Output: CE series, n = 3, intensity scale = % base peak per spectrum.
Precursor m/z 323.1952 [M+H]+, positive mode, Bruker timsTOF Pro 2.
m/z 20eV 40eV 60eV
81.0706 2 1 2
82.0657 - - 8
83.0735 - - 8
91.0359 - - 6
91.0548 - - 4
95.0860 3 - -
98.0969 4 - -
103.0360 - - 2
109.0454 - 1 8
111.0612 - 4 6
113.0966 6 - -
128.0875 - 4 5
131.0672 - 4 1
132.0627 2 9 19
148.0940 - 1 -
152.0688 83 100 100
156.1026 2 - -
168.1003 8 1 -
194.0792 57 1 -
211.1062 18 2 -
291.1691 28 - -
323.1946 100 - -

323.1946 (C15H26F3N2O2+) dominates at low energy and 152.0688 (C6H9F3N+) at high energy.
So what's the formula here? C15H25F3N2O2
Structure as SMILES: C(NC(=O)N1CCC(C(F)(F)F)C1(C)C)C1(CCOC)CC1
Known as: N-{[1-(2-methoxyethyl)cyclopropyl]methyl}-2,2-dimethyl-3-(trifluoromethyl)pyrrolidine-1-carboxamide
